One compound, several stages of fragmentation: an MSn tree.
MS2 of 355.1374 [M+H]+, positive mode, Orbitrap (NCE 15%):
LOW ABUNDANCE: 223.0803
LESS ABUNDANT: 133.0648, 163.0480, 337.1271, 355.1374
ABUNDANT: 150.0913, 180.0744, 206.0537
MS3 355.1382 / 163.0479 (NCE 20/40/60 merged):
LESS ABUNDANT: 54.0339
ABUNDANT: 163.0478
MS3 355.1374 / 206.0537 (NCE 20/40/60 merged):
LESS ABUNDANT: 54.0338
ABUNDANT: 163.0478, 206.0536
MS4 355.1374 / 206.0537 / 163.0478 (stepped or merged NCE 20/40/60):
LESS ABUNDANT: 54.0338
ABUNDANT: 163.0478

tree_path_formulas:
C16H18F3N4O2+, minus C10H12N2O2 gives C6H6F3N2+
C16H18F3N4O2+, minus C9H11NO gives C7H7F3N3O+, minus CHNO gives C6H6F3N2+
1. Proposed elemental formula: C16H17F3N4O2
2. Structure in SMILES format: O=C(NCc1nccn1CC(F)(F)F)NC1c2ccccc2CC1O
